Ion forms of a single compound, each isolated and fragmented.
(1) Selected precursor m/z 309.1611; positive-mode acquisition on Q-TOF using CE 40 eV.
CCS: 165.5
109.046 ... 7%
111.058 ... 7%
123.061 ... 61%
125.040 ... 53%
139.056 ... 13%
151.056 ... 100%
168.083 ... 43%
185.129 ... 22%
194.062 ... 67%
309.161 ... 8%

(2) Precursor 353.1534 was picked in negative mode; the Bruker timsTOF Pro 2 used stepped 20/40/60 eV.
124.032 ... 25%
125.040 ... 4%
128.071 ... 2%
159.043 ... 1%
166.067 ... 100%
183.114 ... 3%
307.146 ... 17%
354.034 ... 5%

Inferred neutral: 308.1538 from 309.1611 as [M+H]+; 308.1552 from 353.1534 as [M+HCOO]-
Question: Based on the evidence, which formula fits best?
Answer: C16H21FN2O3
Question: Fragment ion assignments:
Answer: from the [M+H]+ precursor, 194.062 C10H9FNO2+; 168.083 C9H11FNO+; 151.056 C9H8FO+; 125.040 C7H6FO+; 123.061 C8H8F+
Question: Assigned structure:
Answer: CC1(C)COCC1NC(=O)N1CCOc2cc(F)ccc2C1
Question: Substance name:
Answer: N-(4,4-dimethyloxolan-3-yl)-8-fluoro-2,3,4,5-tetrahydro-1,4-benzoxazepine-4-carboxamide
